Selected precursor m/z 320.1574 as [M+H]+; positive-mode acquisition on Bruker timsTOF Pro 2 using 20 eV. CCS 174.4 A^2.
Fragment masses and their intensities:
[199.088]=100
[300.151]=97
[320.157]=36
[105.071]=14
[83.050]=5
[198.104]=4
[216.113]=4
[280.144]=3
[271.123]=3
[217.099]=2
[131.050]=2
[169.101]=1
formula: C17H19F2N3O
groups: amide, benzene ring, pyrazole
smiles: C(=O)(NCC1(C(F)F)CC1)c1ccn(CCc2ccccc2)n1
